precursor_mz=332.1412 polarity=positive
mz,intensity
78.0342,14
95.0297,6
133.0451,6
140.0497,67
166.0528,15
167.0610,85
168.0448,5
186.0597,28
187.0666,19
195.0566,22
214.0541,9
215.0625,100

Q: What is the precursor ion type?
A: [M+H]+
Q: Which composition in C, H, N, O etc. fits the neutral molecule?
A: C17H18FN3O3
Q: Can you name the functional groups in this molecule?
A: amide; aniline nitrogen; benzene ring; pyridine; aryl fluoride
Q: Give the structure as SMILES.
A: O=C(NCC1COCCO1)c1cccnc1Nc1ccccc1F
Q: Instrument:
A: Bruker timsTOF Pro 2
Q: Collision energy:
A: 60 eV
Q: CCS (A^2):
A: 182.8
